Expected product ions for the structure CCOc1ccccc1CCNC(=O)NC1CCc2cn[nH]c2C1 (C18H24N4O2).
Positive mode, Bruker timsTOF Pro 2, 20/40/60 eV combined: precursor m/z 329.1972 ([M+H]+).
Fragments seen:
m/z, norm. int., Annotation
121.0656, 100, C8H9O+
149.0968, 89, C10H13O+
166.1234, 54, C10H16NO+
121.0772, 38, C7H9N2+
138.1035, 19, C7H12N3+
103.0552, 15, C8H7+
77.0389, 15, C6H5+
93.0705, 10, C7H9+
Collision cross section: 179.2
